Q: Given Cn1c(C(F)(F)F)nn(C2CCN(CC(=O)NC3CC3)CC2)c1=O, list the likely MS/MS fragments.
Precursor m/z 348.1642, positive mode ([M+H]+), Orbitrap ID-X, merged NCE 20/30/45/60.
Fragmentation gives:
Tall: 220.070 [C8H9F3N3O+]	263.112 [C10H14F3N4O+]	348.164 [C14H21F3N5O2+] | Medium: 44.050 [C2H6N+]	68.049 [C4H6N+]	96.081 [C6H10N+]	168.038 [C4H5F3N3O+]	206.054 [C7H7F3N3O+]
